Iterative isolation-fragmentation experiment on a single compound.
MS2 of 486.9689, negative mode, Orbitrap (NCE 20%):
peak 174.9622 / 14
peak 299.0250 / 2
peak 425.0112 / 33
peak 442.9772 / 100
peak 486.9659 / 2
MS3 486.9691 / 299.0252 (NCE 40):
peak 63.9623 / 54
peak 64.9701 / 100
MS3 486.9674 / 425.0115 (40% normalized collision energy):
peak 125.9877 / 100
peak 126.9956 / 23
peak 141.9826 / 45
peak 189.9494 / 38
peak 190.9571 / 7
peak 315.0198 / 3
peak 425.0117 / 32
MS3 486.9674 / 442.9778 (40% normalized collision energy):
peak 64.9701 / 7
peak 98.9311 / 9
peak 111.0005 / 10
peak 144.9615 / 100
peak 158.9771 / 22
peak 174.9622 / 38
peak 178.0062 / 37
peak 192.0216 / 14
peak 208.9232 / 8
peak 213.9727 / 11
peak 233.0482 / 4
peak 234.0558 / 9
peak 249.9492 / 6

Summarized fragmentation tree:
C19H14Cl3N2O5S-, minus CO2 gives C18H14Cl3N2O3S-
1. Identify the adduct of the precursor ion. [M-H]-
2. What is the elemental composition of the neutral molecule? C19H15Cl3N2O5S
3. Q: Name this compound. Vonafexor
4. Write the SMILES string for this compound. O=C(O)c1cc2c(Cl)c(N3CCN(S(=O)(=O)c4c(Cl)cccc4Cl)CC3)ccc2o1
